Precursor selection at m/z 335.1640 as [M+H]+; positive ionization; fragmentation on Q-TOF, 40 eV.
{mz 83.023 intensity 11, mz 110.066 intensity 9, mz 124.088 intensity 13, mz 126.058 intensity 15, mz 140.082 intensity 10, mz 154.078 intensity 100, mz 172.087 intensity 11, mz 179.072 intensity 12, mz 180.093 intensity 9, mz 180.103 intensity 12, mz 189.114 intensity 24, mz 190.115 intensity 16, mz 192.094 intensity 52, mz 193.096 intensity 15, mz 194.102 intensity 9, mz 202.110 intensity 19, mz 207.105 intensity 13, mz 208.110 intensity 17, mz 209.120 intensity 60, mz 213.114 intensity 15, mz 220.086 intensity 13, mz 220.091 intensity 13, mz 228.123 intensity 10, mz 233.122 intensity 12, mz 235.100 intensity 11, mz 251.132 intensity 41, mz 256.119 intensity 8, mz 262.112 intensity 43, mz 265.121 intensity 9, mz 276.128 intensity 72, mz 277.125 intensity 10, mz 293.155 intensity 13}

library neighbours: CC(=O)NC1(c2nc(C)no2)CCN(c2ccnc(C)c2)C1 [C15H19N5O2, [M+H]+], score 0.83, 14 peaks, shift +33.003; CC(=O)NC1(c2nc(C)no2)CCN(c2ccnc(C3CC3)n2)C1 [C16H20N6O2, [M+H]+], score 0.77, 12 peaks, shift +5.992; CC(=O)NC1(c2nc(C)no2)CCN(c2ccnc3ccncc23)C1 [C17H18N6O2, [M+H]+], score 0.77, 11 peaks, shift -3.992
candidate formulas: C12H20F2N6O3 (+0.7 ppm), C16H23N4O2P (+2.6 ppm), C9H21F3N6O4 (-2.7 ppm), C15H19FN6O2 (+4.1 ppm); 45 CHNOPSFCl formulas within 10 ppm
formula: C15H19FN6O2
precursor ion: C15H20FN6O2+
fragments: 276.128 C13H15FN5O+, 209.120 C10H14FN4+, 154.078 C7H9FN3+
rdbe: 9
groups: amide; pyrrolidine; pyrimidine; aryl fluoride
smiles: CCc1ncnc(N2CCC(NC(C)=O)(c3nc(C)no3)C2)c1F
